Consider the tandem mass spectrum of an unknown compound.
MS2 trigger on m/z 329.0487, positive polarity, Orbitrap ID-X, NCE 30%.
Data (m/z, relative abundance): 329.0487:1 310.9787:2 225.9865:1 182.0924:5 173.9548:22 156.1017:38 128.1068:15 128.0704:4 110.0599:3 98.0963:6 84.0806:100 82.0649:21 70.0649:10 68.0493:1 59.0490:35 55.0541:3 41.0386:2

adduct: [M+H]+
formula: C13H17BrN2O3
groups: amide, pyridine, pyrrolidine, aryl bromide
smiles: CCOCC(=O)N1CCC(Oc2ncccc2Br)C1
